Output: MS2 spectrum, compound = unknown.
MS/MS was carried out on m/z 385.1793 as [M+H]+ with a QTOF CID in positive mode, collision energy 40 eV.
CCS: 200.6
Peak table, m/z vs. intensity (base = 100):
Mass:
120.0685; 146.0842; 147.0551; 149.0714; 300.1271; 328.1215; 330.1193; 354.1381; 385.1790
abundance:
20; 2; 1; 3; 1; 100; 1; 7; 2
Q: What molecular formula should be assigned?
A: C21H25ClN4O
Q: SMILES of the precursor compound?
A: CN1CCN(c2cc(C(=O)N3CC(C)(C)c4c(Cl)cccc43)ccn2)CC1
